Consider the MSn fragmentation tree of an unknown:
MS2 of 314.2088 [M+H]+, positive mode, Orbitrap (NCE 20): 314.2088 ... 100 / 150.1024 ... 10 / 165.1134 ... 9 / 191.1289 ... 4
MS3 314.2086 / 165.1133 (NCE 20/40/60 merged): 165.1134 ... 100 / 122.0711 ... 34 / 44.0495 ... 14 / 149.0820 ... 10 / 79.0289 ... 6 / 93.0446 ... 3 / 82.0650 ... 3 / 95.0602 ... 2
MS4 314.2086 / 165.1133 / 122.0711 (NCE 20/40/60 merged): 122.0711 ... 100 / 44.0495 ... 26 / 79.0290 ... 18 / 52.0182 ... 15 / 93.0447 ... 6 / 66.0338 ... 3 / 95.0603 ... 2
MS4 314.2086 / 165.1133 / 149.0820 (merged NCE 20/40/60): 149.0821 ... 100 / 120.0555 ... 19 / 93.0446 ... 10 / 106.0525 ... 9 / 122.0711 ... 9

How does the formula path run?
C16H24N7+, minus C8H11N3 gives C8H13N4+, minus C2H5N gives C6H8N3+
C16H24N7+, minus C8H11N3 gives C8H13N4+, minus CH4 gives C7H9N4+
1. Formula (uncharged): C16H23N7
2. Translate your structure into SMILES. c1cc(N(C)C)nnc1N1CCN(c2cc(CC)ncn2)CC1
